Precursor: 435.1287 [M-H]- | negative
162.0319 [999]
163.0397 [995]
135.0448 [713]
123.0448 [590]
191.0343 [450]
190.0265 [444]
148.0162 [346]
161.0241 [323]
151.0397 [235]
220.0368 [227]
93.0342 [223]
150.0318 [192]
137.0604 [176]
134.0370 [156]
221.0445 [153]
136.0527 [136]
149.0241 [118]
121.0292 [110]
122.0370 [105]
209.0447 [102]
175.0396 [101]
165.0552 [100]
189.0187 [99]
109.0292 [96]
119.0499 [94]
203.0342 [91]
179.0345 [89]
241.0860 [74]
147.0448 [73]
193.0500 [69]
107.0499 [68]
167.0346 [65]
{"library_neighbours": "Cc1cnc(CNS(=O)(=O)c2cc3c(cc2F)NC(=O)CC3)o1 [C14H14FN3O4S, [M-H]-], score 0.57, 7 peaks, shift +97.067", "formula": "C21H24O10", "class": "Chalcones and dihydrochalcones", "np_class": "Shikimates and Phenylpropanoids > Flavonoids", "smiles": "O=C(c1ccc(O)c(C2OC(CO)C(O)C(O)C2O)c1O)C(O)Cc1ccc(O)cc1", "name": "Coatlin A", "instrument": "Orbitrap ID-X", "collision_energy": "NCE 60%"}
